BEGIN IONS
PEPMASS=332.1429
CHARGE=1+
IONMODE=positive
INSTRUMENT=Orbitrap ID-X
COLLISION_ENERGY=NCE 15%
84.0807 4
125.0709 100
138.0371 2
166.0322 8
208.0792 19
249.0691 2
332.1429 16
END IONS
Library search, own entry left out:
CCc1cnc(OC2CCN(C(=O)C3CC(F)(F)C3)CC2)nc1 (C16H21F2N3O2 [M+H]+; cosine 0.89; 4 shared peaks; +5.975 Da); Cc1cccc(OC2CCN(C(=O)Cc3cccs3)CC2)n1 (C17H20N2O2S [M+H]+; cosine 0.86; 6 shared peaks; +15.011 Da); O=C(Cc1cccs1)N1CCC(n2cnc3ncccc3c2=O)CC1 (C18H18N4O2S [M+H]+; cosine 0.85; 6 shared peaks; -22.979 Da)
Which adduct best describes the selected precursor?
[M+H]+
Which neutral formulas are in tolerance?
C17H21N3O2S (+0.5 ppm), C15H23FNO4P (+2.3 ppm), C12H16F3N7O (-3.7 ppm), C12H21F4N3OS (+4.5 ppm); 27 CHNOPSFCl formulas within 5 ppm
Which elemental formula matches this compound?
C17H21N3O2S
Structure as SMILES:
Cc1cc(OC2CCN(C(=O)Cc3ccsc3)CC2)nc(C)n1
